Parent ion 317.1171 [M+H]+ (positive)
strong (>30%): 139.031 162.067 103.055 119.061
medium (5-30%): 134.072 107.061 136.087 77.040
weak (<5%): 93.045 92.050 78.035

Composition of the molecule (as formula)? C16H17ClN4O. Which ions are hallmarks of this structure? 77.040 = phenyl. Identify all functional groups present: urea; benzene ring; aryl chloride. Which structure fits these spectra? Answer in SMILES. c1c(Cl)cccc1C(C)NC(=O)N1CCc2nccnc2C1. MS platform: Bruker timsTOF Pro 2. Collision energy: 40 eV. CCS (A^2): 176.5.
